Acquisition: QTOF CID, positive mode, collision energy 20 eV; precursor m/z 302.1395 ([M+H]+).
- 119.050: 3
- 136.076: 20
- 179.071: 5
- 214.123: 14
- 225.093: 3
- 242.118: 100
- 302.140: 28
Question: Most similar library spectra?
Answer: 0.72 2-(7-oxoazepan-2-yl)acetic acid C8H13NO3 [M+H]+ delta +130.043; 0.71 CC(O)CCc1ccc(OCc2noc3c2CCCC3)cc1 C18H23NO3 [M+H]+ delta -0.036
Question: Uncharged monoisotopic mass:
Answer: 301.1314
Question: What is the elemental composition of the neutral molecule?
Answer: C17H19NO4
Question: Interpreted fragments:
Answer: 242.118 C15H16NO2+, 214.123 C14H16NO+, 179.071 C10H11O3+, 136.076 C8H10NO+, 119.050 C8H7O+
Question: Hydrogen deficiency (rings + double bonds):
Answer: 9
Question: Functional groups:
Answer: ester; methoxy; benzene ring
Question: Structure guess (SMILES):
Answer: COC(=O)Cc1ccc(OCc2noc3c2CCCC3)cc1
